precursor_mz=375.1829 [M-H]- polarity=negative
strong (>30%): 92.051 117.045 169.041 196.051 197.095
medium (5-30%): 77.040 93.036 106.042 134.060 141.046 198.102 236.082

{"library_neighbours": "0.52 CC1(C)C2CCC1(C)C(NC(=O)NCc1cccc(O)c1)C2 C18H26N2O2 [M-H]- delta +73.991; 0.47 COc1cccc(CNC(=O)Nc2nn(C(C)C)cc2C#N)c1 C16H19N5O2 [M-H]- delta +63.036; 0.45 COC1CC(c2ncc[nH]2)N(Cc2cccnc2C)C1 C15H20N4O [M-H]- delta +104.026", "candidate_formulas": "C22H24N4O2 (+0.7 ppm), C12H30F2N6OS2 (+3.0 ppm), C16H29ClN4O4 (+6.5 ppm), C19H28N4O2S (-8.3 ppm); 68 CHNOPSFCl formulas within 10 ppm", "formula": "C22H24N4O2", "smiles": "COc1ccccc1CN(C)C(=O)Nc1c2c(nn1-c1ccccc1)CCC2", "name": "1-[(2-methoxyphenyl)methyl]-1-methyl-3-{2-phenyl-2H,4H,5H,6H-cyclopenta[c]pyrazol-3-yl}urea", "instrument": "Bruker timsTOF Pro 2", "collision_energy": "60 eV", "ccs": "197.3"}
